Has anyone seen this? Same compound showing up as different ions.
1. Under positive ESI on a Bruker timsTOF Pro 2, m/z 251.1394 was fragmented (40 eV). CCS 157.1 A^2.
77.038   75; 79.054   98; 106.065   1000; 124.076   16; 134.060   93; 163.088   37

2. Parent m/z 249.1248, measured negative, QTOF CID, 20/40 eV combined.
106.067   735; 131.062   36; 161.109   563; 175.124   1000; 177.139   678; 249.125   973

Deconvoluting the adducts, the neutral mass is 250.1321 from 251.1394 as [M+H]+, 250.1321 from 249.1248 as [M-H]-.
1. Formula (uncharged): C13H18N2O3
2. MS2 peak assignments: from the [M-H]- precursor, 177.139 C11H17N2-, 175.124 C11H15N2-, 161.109 C10H13N2-, 131.062 C8H7N2-, 106.067 C7H8N-
3. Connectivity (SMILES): CCc1ccnc(C(=O)N(CC(=O)O)C(C)C)c1
